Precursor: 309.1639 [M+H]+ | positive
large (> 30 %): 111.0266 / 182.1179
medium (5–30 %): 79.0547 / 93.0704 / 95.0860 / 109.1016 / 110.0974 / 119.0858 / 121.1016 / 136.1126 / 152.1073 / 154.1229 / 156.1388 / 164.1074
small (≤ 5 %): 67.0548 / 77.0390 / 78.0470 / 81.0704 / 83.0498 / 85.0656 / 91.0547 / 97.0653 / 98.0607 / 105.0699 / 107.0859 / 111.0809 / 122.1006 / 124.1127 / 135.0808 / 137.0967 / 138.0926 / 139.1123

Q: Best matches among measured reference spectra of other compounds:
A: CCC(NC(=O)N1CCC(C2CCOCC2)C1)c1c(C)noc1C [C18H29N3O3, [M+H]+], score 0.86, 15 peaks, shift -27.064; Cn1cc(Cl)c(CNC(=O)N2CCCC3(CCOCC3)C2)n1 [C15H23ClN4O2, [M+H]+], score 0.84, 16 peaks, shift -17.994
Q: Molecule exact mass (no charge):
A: 308.1558
Q: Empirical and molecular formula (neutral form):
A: C16H24N2O2S
Q: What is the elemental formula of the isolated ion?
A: C16H25N2O2S+
Q: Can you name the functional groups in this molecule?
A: urea; pyrrolidine; thiophene
Q: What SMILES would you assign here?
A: Cc1csc(CNC(=O)N2CCC(C3CCOCC3)C2)c1
Q: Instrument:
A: Bruker timsTOF Pro 2
Q: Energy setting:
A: 40 eV
Q: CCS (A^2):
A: 180.2
